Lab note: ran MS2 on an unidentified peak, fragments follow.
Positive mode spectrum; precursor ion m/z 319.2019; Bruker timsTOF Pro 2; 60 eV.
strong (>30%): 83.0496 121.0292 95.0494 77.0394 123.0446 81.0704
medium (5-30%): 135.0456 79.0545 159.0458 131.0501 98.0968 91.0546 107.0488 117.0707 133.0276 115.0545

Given [M+H]+, one obtains M = 319.2019 - 1.0073 = 318.1946 Da.
Tolerance 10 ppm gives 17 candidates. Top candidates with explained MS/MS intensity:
C18H26N2O3 +0.9 ppm, 100%
C11H26N8OS -1.3 ppm, 88%
C14H22N8O +9.3 ppm, 76%
Most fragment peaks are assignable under C18H26N2O3, so it is kept (+0.9 ppm, RDBE 7).
Main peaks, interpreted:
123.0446 C7H7O2+, loss of C11H20N2O
121.0292 C7H5O2+, loss of C11H22N2O
95.0494 C6H7O+, loss of C12H20N2O2
83.0496 C5H7O+, loss of C13H20N2O2
77.0394 C6H5+, loss of C12H22N2O3; phenyl
Fragments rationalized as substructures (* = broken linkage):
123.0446 *Oc1ccccc1C(*)=O
121.0292 *Oc1ccccc1C(*)=O
95.0494 *Oc1ccccc1*
83.0496 *CC1CCCO1
The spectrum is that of N-(4-aminocyclohexyl)-2-[(oxolan-2-yl)methoxy]benzamide, C18H26N2O3, SMILES NC1CCC(NC(=O)c2ccccc2OCC2CCCO2)CC1.
